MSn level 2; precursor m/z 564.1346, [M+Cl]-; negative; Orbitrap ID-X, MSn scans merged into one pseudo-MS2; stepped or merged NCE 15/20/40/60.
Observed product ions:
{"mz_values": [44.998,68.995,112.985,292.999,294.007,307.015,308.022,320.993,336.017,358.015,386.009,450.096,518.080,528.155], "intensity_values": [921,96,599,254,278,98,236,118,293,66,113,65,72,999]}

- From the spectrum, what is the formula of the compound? C26H29Cl2N5O3
- Candidate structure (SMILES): COc1cc(Nc2c(C#N)cnc3cc(OCCCN4CCN(C)CC4)c(OC)cc23)c(Cl)cc1Cl
- What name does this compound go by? Bosutinib
